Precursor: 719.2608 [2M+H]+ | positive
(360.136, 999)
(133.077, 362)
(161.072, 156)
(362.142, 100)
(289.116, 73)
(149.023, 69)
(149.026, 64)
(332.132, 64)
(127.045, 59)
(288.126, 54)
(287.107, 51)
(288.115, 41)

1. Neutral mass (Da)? 359.1281
2. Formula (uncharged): C18H18FN3O4
3. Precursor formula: C36H37F2N6O8+
4. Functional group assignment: carboxylic acid, amide, benzene ring, pyrimidine, aryl fluoride
5. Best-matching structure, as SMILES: CC(Oc1ccc(NC(=O)C2CCc3ncncc3C2)cc1F)C(=O)O
6. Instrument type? Bruker timsTOF Pro 2
7. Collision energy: 60 eV
8. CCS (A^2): 247.9
